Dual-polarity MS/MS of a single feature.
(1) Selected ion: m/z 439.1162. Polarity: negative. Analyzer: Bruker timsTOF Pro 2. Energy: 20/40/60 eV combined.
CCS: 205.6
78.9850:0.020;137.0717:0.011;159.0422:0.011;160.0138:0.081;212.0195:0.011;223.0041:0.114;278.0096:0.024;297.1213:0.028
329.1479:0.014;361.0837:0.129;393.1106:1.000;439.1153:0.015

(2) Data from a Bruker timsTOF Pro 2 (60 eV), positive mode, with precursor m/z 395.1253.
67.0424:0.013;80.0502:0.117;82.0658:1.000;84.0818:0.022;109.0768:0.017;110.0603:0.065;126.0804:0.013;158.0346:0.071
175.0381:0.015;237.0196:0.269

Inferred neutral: 394.1180 from 439.1162 as [M+HCOO]-, 394.1180 from 395.1253 as [M+H]+
FORMULA: C16H21F3N2O4S
FRAGMENTS: from the [M+HCOO]- precursor, 393.1106 C16H20F3N2O4S-, 361.0837 C15H16F3N2O3S-
SMILES: COC1CNCCC1C(=O)NCc1cc(C(F)(F)F)cc(S(C)(=O)=O)c1
NAME: N-{[3-methanesulfonyl-5-(trifluoromethyl)phenyl]methyl}-3-methoxypiperidine-4-carboxamide
